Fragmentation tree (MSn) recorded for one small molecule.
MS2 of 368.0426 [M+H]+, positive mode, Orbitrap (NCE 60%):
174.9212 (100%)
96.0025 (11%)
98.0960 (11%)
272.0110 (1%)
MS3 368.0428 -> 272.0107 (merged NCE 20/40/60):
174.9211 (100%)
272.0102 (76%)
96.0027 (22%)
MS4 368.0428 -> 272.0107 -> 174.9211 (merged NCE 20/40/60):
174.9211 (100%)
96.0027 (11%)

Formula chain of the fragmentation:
C15H19BrN3OS+ -(C4H4N2O)-> C11H15BrNS+ -(C6H11N)-> C5H4BrS+
Formula	C15H18BrN3OS
Smiles	Brc1ccc(CN2CCCC(COc3ncccn3)C2)s1
